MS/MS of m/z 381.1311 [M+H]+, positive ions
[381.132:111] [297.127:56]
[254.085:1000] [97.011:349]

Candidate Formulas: C11H21F4N4O4P (+0.4 ppm), C10H18ClFN10O3 (+0.6 ppm), C18H24N2O3S2 (+2.6 ppm), C14H24N2O8S (-4.0 ppm), C14H21F5O6 (-5.3 ppm); 138 CHNOPSFCl formulas within 10 ppm
Formula: C18H24N2O3S2
Fragments: 297.127 C14H21N2O3S+, 254.085 C12H16NO3S+, 97.011 C5H5S+
Groups: amide; sulfonamide; benzene ring; thiophene
Smiles: C(C)N(CC)S(=O)(=O)c1cc(C(=O)N(C)Cc2cccs2)ccc1C
Instrument: Bruker timsTOF Pro 2
Collision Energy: 20 eV
Ccs: 189.0
